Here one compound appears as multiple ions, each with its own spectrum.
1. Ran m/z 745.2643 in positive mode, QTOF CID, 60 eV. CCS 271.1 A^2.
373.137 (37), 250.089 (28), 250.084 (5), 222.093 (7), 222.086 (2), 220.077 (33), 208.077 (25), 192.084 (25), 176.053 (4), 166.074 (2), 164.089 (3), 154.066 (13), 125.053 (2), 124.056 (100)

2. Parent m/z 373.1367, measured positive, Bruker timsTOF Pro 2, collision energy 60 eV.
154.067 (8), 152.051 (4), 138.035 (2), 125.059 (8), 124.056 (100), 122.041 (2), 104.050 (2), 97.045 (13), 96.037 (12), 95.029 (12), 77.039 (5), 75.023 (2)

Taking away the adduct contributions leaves 372.1285 from 745.2643 as [2M+H]+; 372.1294 from 373.1367 as [M+H]+.
Neutral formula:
C20H18F2N2O3
Peak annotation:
from the [M+H]+ precursor, 154.067 C8H9FNO+, 124.056 C7H7FN+, 97.045 C6H6F+, 96.037 C6H5F+, 95.029 C6H4F+
Compound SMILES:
O=C1CCC(C(=O)N2CCOc3cccc(F)c32)CN1c1cccc(F)c1
